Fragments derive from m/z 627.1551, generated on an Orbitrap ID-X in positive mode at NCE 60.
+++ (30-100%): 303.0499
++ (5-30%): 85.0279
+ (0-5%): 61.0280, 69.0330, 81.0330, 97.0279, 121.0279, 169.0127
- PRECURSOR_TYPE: [M+H]+
- Computed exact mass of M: 626.1483
- Which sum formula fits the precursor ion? C27H31O17+
- Which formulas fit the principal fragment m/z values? 303.0499 C15H11O7+; 85.0279 C4H5O2+; 69.0330 C4H5O+
- Label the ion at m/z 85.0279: C4H5O2+
- Assigned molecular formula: C27H30O17
- What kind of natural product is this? Shikimates and Phenylpropanoids; Flavonoids
- What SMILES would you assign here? O=c1c(OC2OC(CO)C(O)C(O)C2O)c(-c2ccc(O)cc2)oc2c(OC3OC(CO)C(O)C(O)C3O)c(O)cc(O)c12
- What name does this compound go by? Linocinamarin
